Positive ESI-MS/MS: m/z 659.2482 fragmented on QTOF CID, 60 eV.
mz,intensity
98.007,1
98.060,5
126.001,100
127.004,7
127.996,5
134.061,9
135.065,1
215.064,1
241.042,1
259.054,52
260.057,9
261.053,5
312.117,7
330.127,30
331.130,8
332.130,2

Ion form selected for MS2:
[2M+H]+
Q: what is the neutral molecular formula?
C17H19N3O2S
Fragment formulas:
330.127 C17H20N3O2S+, 134.061 C8H8NO+, 126.001 C5H4NOS+
Can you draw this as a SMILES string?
Cc1nc(C(=O)Nc2cccc(C(=O)N3CCCC3)c2C)cs1
Library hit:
2-methyl-N-[2-methyl-3-(pyrrolidine-1-carbonyl)phenyl]-1,3-thiazole-4-carboxamide
